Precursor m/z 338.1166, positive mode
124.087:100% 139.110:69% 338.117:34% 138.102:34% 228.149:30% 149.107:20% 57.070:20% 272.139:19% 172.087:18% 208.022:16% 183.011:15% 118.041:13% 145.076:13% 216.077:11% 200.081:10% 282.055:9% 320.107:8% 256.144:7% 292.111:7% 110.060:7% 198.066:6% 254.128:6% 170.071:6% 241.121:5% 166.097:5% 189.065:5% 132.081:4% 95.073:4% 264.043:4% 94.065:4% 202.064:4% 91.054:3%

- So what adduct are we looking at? [M+H]+
- Molecular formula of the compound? C15H19N3O4S
- Name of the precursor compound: 5-[(3-tert-butyl-1H-pyrazol-5-yl)sulfamoyl]-2-methylbenzoic acid
- Write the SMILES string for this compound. c1cc(S(=O)(=O)Nc2cc(C(C)(C)C)[nH]n2)cc(C(=O)O)c1C
- Instrument: Orbitrap ID-X
- Which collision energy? 45% (normalized)
